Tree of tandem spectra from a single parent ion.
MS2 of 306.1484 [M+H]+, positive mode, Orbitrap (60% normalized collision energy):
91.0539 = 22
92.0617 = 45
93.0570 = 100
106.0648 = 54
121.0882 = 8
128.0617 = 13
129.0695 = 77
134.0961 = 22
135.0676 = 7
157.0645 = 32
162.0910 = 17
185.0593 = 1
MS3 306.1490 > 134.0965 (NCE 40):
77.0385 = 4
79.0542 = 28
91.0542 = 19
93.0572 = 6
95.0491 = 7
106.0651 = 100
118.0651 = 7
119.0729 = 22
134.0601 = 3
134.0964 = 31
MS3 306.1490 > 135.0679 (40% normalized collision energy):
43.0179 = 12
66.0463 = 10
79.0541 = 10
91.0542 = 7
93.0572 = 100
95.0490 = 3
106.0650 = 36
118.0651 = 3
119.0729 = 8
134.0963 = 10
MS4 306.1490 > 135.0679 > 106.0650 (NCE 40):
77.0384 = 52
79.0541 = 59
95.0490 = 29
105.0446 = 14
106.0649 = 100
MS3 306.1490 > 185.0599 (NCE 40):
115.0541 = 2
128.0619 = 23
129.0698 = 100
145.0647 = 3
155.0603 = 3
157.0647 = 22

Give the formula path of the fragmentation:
C20H20NO2+ -(C11H8O2)-> C9H12N+
C20H20NO2+ -(C12H11O)-> C8H9NO+ -(CHO)-> C7H8N+
C20H20NO2+ -(C8H11N)-> C12H9O2+
Which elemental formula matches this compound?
C20H19NO2
Assigned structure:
CCN(C(=O)COc1cccc2ccccc12)c1ccccc1
Name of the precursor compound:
N-ethyl-2-(1-naphthyloxy)-N-phenylacetamide
